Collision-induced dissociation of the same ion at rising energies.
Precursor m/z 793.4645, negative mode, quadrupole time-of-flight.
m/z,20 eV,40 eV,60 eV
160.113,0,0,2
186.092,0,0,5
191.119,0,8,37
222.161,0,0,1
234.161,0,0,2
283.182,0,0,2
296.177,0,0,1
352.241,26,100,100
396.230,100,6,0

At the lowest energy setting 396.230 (C23H30N3O3-) is the base peak; at the highest, 352.241 (C22H30N3O-) is.
{"adduct": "[2M-H]-", "fragments": "396.230 C23H30N3O3-; 352.241 C22H30N3O-; 191.119 C11H15N2O-", "formula": "C23H31N3O3", "smiles": "Cc1nn(CC(C)C)c(C)c1CC(=O)N1CCC(C(=O)O)(c2ccccc2)CC1", "name": "1-{2-[3,5-dimethyl-1-(2-methylpropyl)-1H-pyrazol-4-yl]acetyl}-4-phenylpiperidine-4-carboxylic acid"}
